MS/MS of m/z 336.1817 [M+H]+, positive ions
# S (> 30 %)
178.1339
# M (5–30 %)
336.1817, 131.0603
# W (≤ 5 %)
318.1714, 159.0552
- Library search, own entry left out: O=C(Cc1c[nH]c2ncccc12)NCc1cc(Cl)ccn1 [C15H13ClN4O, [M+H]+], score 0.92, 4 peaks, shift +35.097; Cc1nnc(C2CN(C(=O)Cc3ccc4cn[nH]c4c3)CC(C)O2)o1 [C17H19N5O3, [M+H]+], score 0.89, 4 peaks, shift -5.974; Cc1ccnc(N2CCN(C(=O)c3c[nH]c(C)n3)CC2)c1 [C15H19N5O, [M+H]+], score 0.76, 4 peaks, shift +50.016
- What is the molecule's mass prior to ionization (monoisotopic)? 335.1746
- Which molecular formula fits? C19H21N5O
- Give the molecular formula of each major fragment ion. 178.1339 C10H16N3+; 159.0552 C9H7N2O+; 131.0603 C8H7N2+
- Key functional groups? amide, benzene ring, pyrazole
- What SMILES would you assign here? O=C(Cc1[nH]nc2ccccc12)Nc1cc(C2CC3CCC2C3)[nH]n1
- Instrument: Orbitrap ID-X
- CE: 30% (normalized)
